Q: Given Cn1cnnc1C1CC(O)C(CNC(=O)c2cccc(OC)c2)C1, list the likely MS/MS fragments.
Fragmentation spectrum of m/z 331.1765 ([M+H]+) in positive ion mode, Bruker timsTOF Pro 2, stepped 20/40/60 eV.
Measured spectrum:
Dominant [over 30%]: 107.050 [C7H7O+] 135.045 [C8H7O2+] 162.103 [C9H12N3+] 313.166 [C17H21N4O2+] 331.177 [C17H23N4O3+]. Intermediate [5 to 30%]: 77.040 [C6H5+] 92.027 180.115 [C9H14N3O+].
Collision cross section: 181.5
